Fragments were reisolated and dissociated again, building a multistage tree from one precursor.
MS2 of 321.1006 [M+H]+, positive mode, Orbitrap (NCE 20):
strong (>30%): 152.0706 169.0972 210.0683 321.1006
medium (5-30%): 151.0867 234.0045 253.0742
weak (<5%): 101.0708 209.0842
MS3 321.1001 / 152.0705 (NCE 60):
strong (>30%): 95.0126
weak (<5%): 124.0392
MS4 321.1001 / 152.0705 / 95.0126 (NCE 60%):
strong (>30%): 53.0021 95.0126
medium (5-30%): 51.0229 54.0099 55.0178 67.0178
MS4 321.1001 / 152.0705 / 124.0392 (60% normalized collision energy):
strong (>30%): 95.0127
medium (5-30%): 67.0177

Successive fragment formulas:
C16H18ClN2O3+, minus C8H8ClNO gives C8H10NO2+, minus C3H7N gives C5H3O2+
C16H18ClN2O3+, minus C8H8ClNO gives C8H10NO2+, minus C2H4 gives C6H6NO2+
1. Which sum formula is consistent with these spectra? C16H17ClN2O3
2. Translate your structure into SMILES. O=C(Cc1ccc(Cl)cc1)NCCCNC(=O)c1ccco1
